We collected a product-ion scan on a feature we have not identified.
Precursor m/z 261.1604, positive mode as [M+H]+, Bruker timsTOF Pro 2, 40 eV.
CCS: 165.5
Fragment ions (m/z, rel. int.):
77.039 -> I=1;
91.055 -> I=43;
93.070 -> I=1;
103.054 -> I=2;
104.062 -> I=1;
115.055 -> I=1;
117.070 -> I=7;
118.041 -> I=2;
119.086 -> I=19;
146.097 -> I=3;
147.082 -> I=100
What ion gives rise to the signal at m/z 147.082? C10H11O+. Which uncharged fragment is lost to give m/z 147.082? C5H10N2O. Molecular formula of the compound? C15H20N2O2. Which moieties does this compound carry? amide; lactam; benzene ring. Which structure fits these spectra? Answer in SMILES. C1CCNC(=O)C1NC(=O)c1ccc(CCC)cc1. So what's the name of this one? N-(2-oxopiperidin-3-yl)-4-propylbenzamide.
